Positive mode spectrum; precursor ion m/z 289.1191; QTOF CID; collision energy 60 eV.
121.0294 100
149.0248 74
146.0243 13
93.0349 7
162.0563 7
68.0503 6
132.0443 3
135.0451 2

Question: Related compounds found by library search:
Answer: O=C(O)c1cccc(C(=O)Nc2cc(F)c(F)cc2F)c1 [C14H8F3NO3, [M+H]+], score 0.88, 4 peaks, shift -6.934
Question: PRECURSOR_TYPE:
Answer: [M+H]+
Question: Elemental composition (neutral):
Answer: C15H16N2O4
Question: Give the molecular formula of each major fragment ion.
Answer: 162.0563 C9H8NO2+; 149.0248 C8H5O3+; 146.0243 C8H4NO2+; 121.0294 C7H5O2+; 93.0349 C6H5O+
Question: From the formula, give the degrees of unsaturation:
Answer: 9
Question: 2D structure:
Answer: Cc1noc(C)c1CN(C)C(=O)c1ccc2c(c1)OCO2
